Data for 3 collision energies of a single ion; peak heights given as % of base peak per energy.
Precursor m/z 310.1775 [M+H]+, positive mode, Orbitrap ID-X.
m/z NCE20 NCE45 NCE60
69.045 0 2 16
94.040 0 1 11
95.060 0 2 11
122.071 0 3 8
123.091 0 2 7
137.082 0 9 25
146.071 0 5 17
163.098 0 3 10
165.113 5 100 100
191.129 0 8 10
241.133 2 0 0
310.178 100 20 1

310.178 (C16H20N7+) is most intense at low collision energy but is overtaken by 165.113 (C8H13N4+) at high collision energy.
Question: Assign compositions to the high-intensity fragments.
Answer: 165.113 C8H13N4+; 163.098 C8H11N4+; 146.071 C8H8N3+; 137.082 C6H9N4+; 94.040 C4H4N3+
Question: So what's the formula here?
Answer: C16H19N7
Question: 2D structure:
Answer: CCNc1ccnc(N2CCN(c3cccnc3C#N)CC2)n1
Question: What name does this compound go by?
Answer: 3-{4-[4-(ethylamino)pyrimidin-2-yl]piperazin-1-yl}pyridine-2-carbonitrile
